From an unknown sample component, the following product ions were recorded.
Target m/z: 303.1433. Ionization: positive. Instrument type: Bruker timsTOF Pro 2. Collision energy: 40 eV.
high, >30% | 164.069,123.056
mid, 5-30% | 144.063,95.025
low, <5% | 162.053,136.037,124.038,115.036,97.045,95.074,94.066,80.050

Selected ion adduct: [M+H]+
Uncharged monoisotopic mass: 302.1354
Looking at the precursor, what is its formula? C13H18F3N4O+
Neutral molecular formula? C13H17F3N4O
Double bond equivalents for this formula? 6
Which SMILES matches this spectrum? CCn1ccc(C(=O)NCC23CNCC2(C(F)(F)F)C3)n1
